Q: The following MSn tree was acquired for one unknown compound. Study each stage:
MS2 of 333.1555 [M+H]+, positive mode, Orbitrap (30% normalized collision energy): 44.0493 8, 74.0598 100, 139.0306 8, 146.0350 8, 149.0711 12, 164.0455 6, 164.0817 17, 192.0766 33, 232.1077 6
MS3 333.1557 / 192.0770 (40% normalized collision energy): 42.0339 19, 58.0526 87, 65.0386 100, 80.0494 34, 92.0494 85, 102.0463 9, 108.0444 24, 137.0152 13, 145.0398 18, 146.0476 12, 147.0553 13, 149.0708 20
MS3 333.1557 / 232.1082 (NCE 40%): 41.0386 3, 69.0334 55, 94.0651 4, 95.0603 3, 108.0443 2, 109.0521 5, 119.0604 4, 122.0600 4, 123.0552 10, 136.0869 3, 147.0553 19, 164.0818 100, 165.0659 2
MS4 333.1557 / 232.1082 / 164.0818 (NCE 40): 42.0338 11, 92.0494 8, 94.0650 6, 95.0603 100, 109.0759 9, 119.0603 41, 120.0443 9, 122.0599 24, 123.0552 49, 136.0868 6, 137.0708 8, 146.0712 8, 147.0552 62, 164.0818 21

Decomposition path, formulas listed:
C16H21N4O4+, minus C7H11NO2 gives C9H10N3O2+
C16H21N4O4+, minus C4H7NO2 gives C12H14N3O2+, minus C4H4O gives C8H10N3O+
- Best-fit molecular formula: C16H20N4O4
- Annotation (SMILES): COCC(N)C(=O)Nc1ccc(OCc2noc(C3CC3)n2)cc1
